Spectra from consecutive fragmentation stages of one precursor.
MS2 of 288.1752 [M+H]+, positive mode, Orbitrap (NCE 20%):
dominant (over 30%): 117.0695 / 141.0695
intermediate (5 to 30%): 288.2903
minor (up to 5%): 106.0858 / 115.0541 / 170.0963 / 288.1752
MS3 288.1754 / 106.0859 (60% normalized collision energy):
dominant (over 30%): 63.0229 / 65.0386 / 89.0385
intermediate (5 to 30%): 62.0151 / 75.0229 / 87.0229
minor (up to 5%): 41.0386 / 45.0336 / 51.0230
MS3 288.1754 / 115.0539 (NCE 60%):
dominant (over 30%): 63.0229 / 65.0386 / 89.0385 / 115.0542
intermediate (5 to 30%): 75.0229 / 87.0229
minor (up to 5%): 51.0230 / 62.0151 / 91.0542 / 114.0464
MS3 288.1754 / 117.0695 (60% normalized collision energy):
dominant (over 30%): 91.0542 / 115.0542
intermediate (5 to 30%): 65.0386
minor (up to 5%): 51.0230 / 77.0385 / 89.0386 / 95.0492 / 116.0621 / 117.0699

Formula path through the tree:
C21H22N+, minus C12H15N gives C9H7+
C21H22N+, minus C12H13N gives C9H9+
Anyone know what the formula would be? C21H21N. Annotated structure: c1ccccc1C=CCN(C)Cc1cccc2ccccc12. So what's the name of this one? Naftifine.
